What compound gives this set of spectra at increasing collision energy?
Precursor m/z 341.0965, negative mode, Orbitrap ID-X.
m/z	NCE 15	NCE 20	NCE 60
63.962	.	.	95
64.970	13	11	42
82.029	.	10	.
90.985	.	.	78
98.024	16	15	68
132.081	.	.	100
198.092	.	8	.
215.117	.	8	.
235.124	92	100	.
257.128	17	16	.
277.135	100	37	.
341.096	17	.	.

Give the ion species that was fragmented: [M-H]-. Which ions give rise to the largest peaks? 277.135 C15H18FN2O2-, 235.124 C13H16FN2O-, 98.024 C4H4NO2-, 90.985 C2H3O2S-, 82.029 C4H4NO-, 64.970 HO2S-, 63.962 O2S-. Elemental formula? C15H19FN2O4S. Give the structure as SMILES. CC(=O)NCC(=O)N1CCC(c2ccccc2F)S(=O)(=O)CC1.
